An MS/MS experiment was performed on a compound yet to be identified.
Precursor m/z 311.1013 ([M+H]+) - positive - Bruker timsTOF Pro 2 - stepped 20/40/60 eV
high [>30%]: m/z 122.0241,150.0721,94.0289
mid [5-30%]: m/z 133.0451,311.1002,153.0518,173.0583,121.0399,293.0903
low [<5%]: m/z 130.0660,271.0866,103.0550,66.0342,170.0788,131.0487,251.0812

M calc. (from [M+H]+): 311.1013 - 1.0073 = 310.0940 Da
Of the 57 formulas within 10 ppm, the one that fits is C15H13F3N2O2 (+3.6 ppm, RDBE 9).
Interpretation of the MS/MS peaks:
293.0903 C15H12F3N2O+, loss of water (H2O)
271.0866 C15H12FN2O2+, loss of F2H2
173.0583 C9H8F3+, loss of C6H6N2O2
133.0451 C9H6F+, loss of C6H8F2N2O2
122.0241 C6H4NO2+, loss of C9H10F3N
121.0399 C6H5N2O+, loss of C9H9F3O
94.0289 C5H4NO+, loss of C10H10F3NO
Putative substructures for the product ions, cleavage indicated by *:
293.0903 *c1ncccc1C(=O)NCCc1ccccc1C(F)(F)F
173.0583 *CCc1ccccc1C(F)(F)F
122.0241 *C(=O)c1cccnc1O
121.0399 *NC(=O)c1cccnc1*
The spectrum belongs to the C15H13F3N2O2 compound C(F)(F)(F)c1ccccc1CCNC(=O)c1cccnc1O.
